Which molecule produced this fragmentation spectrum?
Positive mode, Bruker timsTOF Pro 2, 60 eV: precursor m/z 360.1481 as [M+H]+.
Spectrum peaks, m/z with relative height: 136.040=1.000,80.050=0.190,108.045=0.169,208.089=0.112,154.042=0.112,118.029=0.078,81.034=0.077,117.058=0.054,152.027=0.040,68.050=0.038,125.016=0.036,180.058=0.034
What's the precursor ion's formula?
C19H23ClN3O2+
Elemental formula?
C19H22ClN3O2
Substructures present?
amide; aniline nitrogen; benzene ring; pyridine; pyrrolidine; aryl chloride
Structure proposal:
Cc1cc(=O)[nH]cc1C(=O)NCC1CCN(c2cc(Cl)ccc2C)C1
